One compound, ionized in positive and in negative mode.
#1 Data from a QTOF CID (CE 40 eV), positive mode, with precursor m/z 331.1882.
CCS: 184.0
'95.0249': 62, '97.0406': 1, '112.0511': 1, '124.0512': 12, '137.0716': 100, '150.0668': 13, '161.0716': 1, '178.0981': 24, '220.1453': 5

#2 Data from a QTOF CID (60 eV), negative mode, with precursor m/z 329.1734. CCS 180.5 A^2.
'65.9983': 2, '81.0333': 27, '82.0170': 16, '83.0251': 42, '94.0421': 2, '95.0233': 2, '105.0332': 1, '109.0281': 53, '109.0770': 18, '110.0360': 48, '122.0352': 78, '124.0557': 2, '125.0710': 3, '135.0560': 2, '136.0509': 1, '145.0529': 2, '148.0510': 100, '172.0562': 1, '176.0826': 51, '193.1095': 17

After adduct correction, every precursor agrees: 330.1809 from 331.1882 as [M+H]+, 330.1807 from 329.1734 as [M-H]-.
Q: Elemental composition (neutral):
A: C16H22N6O2
Q: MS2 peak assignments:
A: from the [M+H]+ precursor, 178.0981 C9H12N3O+; 150.0668 C7H8N3O+; 137.0716 C7H9N2O+; 124.0512 C5H6N3O+; 95.0249 C4H3N2O+
Q: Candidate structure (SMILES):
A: CCCn1cc(C(=O)NC2CCCN(c3ncc[nH]c3=O)C2)cn1
